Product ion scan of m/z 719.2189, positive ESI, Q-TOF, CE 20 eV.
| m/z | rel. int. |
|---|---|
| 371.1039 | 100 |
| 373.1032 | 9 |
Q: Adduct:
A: [2M+Na]+
Q: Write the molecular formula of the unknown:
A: C17H20N2O4S
